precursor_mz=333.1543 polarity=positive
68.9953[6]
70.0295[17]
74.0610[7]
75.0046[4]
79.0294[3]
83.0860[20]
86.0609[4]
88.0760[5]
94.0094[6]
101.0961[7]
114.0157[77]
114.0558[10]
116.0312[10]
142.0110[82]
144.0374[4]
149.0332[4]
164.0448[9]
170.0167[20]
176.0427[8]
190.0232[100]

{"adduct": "[M+H]+", "candidate_formulas": "C14H19F3N4O2 (+3.0 ppm), C12H25FO9 (-3.7 ppm), C19H24O3S (+7.2 ppm), C19H19F3N2 (-9.1 ppm); 50 CHNOPSFCl formulas within 10 ppm", "formula": "C14H19F3N4O2", "smiles": "CC(C)(C)C1CN(C(=O)Nc2ccc(C(F)(F)F)nn2)CCO1", "instrument": "Bruker timsTOF Pro 2", "collision_energy": "60 eV", "ccs": "180.4"}
